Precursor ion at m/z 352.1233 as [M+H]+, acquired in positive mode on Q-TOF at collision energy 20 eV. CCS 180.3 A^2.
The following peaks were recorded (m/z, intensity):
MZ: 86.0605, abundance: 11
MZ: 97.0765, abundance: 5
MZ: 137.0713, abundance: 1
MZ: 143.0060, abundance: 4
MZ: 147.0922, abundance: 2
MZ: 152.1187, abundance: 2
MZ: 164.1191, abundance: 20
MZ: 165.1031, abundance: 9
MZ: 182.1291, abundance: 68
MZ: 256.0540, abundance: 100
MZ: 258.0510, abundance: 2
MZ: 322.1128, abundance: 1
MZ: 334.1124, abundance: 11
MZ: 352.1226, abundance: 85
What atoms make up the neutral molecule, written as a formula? C17H19ClFN3O2. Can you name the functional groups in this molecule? amide, benzene ring, pyrazole, aryl fluoride, aryl chloride. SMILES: Cc1nn(C)cc1C1OCCC1NC(=O)Cc1ccc(F)cc1Cl. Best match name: 2-(2-chloro-4-fluorophenyl)-N-[(2R,3S)-2-(1,3-dimethyl-1H-pyrazol-4-yl)oxolan-3-yl]acetamide.
